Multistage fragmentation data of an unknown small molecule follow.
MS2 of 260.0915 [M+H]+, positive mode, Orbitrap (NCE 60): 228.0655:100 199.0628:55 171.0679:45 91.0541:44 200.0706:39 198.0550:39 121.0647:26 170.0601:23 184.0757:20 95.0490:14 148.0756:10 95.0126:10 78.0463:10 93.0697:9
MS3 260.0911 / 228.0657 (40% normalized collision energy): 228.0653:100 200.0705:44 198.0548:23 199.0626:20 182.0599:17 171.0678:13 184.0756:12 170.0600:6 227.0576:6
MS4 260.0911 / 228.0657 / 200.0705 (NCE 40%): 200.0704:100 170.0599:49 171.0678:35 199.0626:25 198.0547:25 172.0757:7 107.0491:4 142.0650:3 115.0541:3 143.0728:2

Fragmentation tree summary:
C14H14NO4+, minus CH4O gives C13H10NO3+, minus CO gives C12H10NO2+
FORMULA	C14H13NO4
SMILES	COc1ccc(C)cc1-n1cc(C(=O)O)ccc1=O
NAME	1-(2-methoxy-5-methylphenyl)-6-oxo-1,6-dihydropyridine-3-carboxylic acid
